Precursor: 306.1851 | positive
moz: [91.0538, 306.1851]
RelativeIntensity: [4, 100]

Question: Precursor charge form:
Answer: [M+H]+
Question: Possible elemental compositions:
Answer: C21H23NO (-0.5 ppm), C13H27N3O3S (+1.7 ppm), C16H23F4N (+3.8 ppm); 9 CHNOPSFCl formulas within 5 ppm
Question: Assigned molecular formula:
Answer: C21H23NO
Question: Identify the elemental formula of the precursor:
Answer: C21H24NO+
Question: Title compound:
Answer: 3-(benzylanilino)-5,5-dimethyl-2-cyclohexen-1-one
Question: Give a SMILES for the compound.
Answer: CC1(C)CC(=O)C=C(N(Cc2ccccc2)c2ccccc2)C1
Question: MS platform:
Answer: Orbitrap ID-X
Question: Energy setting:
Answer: 20% (normalized)
